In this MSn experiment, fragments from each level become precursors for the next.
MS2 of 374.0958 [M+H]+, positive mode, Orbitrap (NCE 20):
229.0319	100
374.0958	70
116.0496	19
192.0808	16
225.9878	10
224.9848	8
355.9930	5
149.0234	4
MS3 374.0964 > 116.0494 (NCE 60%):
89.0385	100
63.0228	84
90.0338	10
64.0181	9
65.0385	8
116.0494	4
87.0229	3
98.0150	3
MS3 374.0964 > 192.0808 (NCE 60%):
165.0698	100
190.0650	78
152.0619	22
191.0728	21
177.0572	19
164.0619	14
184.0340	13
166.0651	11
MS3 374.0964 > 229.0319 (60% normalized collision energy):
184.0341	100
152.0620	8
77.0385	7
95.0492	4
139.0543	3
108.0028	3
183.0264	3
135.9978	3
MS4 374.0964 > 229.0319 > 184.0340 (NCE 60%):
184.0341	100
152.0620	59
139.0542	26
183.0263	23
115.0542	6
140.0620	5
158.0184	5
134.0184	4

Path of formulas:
C21H16N3O2S+ -(C13H10N2O2S)-> C8H6N+
C21H16N3O2S+ -(C7H6N2O2S)-> C14H10N+
C21H16N3O2S+ -(C8H7N3)-> C13H9O2S+ -(CHO2)-> C12H8S+
FORMULA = C21H15N3O2S
SMILES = N#Cc1ccccc1CN1N=C(c2ccccc2)c2ccccc2S1(=O)=O
